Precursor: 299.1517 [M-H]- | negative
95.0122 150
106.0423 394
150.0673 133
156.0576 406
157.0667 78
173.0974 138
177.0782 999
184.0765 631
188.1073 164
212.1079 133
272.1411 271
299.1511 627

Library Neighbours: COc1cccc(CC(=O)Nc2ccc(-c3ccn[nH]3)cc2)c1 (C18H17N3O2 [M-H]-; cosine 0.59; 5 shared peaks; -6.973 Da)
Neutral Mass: 300.1586
Candidate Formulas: C16H20N4O2 (+1.2 ppm), C10H22F2N4O4 (-6.4 ppm), C8H25ClN8S (-7.2 ppm); 25 CHNOPSFCl formulas within 10 ppm
Formula: C16H20N4O2
Fragments: 272.1411 C15H18N3O2-; 188.1073 C12H14NO-; 184.0765 C12H10NO-; 177.0782 C8H9N4O-; 173.0974 C12H13O-
Smiles: COc1ccccc1CC1CCN(C(=O)c2c[nH]nn2)CC1
Instrument: Bruker timsTOF Pro 2
Collision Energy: 40 eV
Ccs: 181.8
